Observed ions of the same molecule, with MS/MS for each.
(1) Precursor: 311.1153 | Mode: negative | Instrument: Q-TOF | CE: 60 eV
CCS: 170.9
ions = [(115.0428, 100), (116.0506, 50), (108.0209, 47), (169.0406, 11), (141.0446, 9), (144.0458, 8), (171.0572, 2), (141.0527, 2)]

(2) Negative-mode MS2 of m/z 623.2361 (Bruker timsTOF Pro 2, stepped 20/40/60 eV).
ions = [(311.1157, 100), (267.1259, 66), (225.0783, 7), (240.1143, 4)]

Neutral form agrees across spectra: 312.1226 from 311.1153 as [M-H]-, 312.1217 from 623.2361 as [2M-H]-.
1. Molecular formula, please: C16H16N4O3
2. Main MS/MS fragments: from the [2M-H]- precursor, 311.1157 C16H15N4O3-, 267.1259 C15H15N4O-, 240.1143 C14H14N3O-, 225.0783 C12H9N4O-
3. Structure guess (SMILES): CC(C)(C(=O)O)n1cc(NC(=O)c2cccc(CC#N)c2)cn1
